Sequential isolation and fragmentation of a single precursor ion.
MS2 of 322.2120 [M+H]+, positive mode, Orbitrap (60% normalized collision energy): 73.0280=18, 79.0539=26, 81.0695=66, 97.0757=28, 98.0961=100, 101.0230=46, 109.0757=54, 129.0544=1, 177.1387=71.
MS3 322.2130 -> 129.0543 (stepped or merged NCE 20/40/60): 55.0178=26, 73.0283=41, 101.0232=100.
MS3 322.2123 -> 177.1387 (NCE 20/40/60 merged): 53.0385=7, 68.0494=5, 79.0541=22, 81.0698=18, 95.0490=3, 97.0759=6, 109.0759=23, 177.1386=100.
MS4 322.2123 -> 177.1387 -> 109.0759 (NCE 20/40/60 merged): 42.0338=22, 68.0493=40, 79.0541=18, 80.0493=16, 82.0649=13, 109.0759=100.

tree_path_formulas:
C17H28N3O3+ -(C11H19N3)-> C6H9O3+
C17H28N3O3+ -(C6H11NO3)-> C11H17N2+ -(C5H8)-> C6H9N2+
- Which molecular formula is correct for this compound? C17H27N3O3
- 2D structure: CCOC(=O)CCC(=O)N1CCC(Cn2nc(C)cc2C)CC1
